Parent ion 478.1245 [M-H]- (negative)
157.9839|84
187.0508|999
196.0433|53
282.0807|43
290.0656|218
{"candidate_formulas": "C25H22FN3O4S (+0.6 ppm), C13H22F4N7O6P (+2.6 ppm), C18H33ClF2NO3PS2 (+4.5 ppm); 173 CHNOPSFCl formulas within 5 ppm", "formula": "C25H22FN3O4S", "fragments": "290.0656 C15H13FNO2S-, 196.0433 C9H10NO2S-, 187.0508 C10H7N2O2-", "smiles": "CC1Cc2ccccc2N1S(=O)(=O)c1ccc(F)c(C(=O)Nc2ccc3c(c2)CCC(=O)N3)c1", "instrument": "Orbitrap ID-X", "collision_energy": "NCE 30%"}
